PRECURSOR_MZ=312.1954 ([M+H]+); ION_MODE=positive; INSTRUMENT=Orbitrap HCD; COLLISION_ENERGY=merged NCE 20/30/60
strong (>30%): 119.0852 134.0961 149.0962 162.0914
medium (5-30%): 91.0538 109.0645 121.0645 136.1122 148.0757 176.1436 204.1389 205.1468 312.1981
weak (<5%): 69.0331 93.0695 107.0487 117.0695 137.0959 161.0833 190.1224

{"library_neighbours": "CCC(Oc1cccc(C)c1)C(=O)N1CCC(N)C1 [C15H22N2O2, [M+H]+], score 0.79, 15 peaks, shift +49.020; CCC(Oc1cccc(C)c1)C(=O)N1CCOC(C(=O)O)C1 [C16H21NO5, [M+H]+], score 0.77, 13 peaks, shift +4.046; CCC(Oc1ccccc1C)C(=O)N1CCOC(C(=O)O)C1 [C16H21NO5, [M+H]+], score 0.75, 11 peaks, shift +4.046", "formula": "C20H25NO2", "rdbe": "9", "smiles": "CCC(Oc1cccc(C)c1)C(=O)Nc1c(C)cc(C)cc1C"}
